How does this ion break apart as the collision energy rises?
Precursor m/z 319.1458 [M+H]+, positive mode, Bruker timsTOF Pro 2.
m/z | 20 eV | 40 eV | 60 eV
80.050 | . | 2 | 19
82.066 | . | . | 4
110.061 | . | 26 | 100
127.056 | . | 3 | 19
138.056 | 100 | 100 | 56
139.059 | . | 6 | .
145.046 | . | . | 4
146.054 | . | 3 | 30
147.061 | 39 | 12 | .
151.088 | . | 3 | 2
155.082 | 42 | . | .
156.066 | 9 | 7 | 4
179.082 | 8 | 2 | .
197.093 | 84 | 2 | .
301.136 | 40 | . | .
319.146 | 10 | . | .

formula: C17H19FN2O3
smiles: CCCc1nc(C(=O)N2CC(O)CC2c2cccc(F)c2)co1
